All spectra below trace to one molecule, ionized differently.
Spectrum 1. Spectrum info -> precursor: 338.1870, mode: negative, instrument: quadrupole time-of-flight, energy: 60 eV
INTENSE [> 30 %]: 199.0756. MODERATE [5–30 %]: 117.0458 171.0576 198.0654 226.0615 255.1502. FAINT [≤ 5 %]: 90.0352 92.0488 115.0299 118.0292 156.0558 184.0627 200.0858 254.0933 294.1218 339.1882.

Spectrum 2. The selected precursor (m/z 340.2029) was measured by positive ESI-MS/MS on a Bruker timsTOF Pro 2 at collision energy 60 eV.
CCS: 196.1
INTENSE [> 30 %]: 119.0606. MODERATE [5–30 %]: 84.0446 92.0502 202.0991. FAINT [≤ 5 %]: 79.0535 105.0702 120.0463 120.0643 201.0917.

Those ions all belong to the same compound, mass 339.1943 from 338.1870 as [M-H]-; 339.1956 from 340.2029 as [M+H]+.
formula	C20H25N3O2
fragments	from the [M+H]+ precursor, 202.0991 C11H12N3O+, 105.0702 C8H9+, 92.0502 C6H6N+, 84.0446 C4H6NO+
name	2,2-dimethyl-N-[4-(4-methyl-6-oxo-1,6-dihydropyrimidin-2-yl)phenyl]cyclohexane-1-carboxamide
smiles	Cc1cc(=O)[nH]c(-c2ccc(NC(=O)C3CCCCC3(C)C)cc2)n1
